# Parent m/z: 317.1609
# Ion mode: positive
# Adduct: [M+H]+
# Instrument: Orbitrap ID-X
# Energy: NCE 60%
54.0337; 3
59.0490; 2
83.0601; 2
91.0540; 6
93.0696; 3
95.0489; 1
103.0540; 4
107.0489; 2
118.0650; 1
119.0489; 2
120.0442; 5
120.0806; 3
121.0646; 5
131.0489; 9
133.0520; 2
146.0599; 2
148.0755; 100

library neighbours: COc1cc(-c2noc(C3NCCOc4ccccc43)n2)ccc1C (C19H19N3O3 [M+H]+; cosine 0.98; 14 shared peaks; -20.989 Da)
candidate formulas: C16H20N4O3 (+0.3 ppm), C13H24ClF3N2O (+2.2 ppm), C11H20F4N4O2 (+4.4 ppm), C15H24O7 (+4.5 ppm); 19 CHNOPSFCl formulas within 5 ppm
formula: C16H20N4O3
fragments: 148.0755 C9H10NO+, 131.0489 C9H7O+, 121.0646 C8H9O+, 120.0806 C8H10N+, 120.0442 C7H6NO+, 103.0540 C8H7+, 91.0540 C7H7+
diagnostic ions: 91.0540 = benzyl/tropylium
smiles: COCCn1cc(NC(=O)C2NCCOc3ccccc32)cn1
name: N-[1-(2-methoxyethyl)-1H-pyrazol-4-yl]-2,3,4,5-tetrahydro-1,4-benzoxazepine-5-carboxamide
